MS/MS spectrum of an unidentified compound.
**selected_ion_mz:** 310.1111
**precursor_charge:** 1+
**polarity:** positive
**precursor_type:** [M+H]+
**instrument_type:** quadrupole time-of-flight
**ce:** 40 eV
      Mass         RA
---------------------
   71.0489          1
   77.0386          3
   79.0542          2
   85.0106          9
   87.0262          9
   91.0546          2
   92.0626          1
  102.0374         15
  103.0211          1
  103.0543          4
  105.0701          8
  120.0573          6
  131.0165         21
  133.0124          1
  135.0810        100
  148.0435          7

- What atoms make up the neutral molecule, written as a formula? C15H19NO4S
- Write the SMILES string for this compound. c1(OC)cc(CC(=O)NC2(C(=O)O)CCSC2)ccc1C
